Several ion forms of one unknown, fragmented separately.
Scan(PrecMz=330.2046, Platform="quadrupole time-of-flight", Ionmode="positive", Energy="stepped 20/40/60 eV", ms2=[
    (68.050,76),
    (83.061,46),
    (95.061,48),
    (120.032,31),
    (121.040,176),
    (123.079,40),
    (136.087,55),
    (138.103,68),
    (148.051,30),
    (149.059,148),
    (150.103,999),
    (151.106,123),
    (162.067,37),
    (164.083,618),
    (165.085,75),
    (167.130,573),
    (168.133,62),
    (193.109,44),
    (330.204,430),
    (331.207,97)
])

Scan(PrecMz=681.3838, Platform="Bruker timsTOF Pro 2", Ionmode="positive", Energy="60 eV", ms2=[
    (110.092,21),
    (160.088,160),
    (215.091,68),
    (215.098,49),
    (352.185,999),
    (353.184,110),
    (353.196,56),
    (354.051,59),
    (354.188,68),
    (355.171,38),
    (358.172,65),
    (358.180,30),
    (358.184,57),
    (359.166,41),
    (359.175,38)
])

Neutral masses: 329.1973 from 330.2046 as [M+H]+, 329.1973 from 681.3838 as [2M+Na]+.
formula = C16H23N7O
fragments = from the [2M+Na]+ precursor, 352.185 C16H23N7NaO+, 215.091 C9H12N4NaO+, 160.088 C9H10N3+
smiles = CCc1nc2n(n1)CCCC2NC(=O)Nc1ccc(N(C)C)nc1
